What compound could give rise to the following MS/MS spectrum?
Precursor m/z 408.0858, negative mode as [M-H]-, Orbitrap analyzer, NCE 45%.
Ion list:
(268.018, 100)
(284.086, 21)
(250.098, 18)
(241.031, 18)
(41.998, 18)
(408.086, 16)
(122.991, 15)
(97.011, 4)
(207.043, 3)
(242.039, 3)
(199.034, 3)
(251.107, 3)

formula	C21H19N3O2S2
smiles	C1(=O)c2cccnc2Sc2cc(NC(=O)Cc3ccsc3)ccc2N1C(C)C
